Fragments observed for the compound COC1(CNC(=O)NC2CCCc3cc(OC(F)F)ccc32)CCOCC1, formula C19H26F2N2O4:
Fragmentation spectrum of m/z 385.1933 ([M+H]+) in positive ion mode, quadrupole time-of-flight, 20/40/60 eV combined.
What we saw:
strong (>30%): 157.098 [C7H13N2O2+] 197.078 [C11H11F2O+]
medium (5-30%): 97.066 [C6H9O+] 114.092 [C6H12NO+] 127.087 [C6H11N2O+] 129.071 147.081 353.168 [C18H23F2N2O3+] 385.194 [C19H27F2N2O4+]
weak (<5%): 84.082 [C5H10N+] 96.082 [C6H10N+] 109.046 128.062 [C10H8+] 146.119 [C7H16NO2+] 149.077 157.065 [C11H9O+]
Collision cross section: 183.8
